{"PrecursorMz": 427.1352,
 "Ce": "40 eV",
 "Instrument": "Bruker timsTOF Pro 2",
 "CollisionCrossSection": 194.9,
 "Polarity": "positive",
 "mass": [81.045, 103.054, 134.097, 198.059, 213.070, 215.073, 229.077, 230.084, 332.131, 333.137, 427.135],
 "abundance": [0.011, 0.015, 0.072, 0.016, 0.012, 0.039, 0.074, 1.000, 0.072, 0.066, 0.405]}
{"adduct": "[M+H]+", "formula": "C20H19FN6O2S", "smiles": "CNS(=O)(=O)c1ccc(C(C)Nc2ccc3nnc(-c4ccc(F)cc4)n3n2)cc1"}
